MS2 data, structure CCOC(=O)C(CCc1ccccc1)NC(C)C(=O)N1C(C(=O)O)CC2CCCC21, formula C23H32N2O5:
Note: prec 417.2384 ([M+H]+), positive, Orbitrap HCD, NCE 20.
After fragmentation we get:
<mz>156.1017 234.1486 343.2011 417.2383</mz>
<intensity>4 100 11 30</intensity>
